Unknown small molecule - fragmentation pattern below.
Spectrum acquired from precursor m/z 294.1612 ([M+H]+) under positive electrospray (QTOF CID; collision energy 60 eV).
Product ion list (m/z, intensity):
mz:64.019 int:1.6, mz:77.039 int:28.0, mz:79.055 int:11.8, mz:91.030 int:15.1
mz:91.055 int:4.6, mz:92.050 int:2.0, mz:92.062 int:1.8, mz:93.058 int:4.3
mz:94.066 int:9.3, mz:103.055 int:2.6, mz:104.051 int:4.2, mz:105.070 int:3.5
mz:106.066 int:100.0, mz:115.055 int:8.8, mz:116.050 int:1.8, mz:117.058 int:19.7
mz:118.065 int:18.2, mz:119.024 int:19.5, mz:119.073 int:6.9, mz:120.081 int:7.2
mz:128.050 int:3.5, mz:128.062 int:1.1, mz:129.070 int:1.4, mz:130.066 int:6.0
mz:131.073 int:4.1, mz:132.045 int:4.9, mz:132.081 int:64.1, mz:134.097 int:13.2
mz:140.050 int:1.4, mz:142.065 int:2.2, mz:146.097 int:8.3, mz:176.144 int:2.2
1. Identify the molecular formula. C18H19N3O
2. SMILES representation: CCC1(CC)CN(C(=O)c2cc(C#N)c[nH]2)c2ccccc21
